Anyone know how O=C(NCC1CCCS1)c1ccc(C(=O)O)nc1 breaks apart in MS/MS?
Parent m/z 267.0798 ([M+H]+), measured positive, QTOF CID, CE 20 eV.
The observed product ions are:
m/z (Th): 99.0259 100.0340 101.0416 121.0392 193.0429 221.0747 239.0848 249.0692 267.0795
INTENSITY: 3 18 11 3 6 100 3 61 45
ion: [C5H7S+] [C5H8S+] [C5H9S+] [C6H5N2O+] [C9H9N2OS+] [C11H13N2OS+] [C11H15N2O2S+] [C12H13N2O2S+] [C12H15N2O3S+]
